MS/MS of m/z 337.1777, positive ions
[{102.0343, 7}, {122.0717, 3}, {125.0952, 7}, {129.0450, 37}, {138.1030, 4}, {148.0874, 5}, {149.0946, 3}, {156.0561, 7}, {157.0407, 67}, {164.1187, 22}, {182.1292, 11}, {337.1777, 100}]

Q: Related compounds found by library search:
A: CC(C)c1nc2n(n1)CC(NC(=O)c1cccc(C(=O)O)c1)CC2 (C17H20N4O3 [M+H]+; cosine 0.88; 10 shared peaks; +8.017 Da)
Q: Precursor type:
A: [M+H]+
Q: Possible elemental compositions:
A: C15H29FN2OS2 (-0.3 ppm), C18H20N6O (+1.7 ppm), C12H24F4N2O4 (+9.5 ppm); 41 CHNOPSFCl formulas within 10 ppm
Q: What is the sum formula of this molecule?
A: C18H20N6O
Q: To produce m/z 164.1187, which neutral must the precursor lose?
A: C9H7N3O
Q: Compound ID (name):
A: N-[2-(propan-2-yl)-5H,6H,7H,8H-[1,2,4]triazolo[1,5-a]pyridin-6-yl]quinoxaline-5-carboxamide
Q: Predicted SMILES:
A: CC(C)c1nc2n(n1)CC(NC(=O)c1cccc3nccnc13)CC2
Q: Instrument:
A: Bruker timsTOF Pro 2
Q: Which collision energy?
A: 20/40/60 eV combined
Q: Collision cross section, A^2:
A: 184.9
